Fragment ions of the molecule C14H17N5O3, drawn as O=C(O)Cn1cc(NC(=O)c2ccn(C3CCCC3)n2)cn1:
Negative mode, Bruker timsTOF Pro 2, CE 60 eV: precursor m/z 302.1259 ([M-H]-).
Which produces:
- INTENSE, 30-100%: 67.029 [C3H3N2-], 106.065 [C7H8N-], 133.076 [C8H9N2-], 135.091
- MODERATE, 5-30%: 68.014, 92.026 [C4H2N3-], 94.017, 107.062 [C6H7N2-], 123.038, 133.031, 135.031, 146.040, 158.040, 175.051, 176.089, 229.111 [C12H13N4O-], 241.085
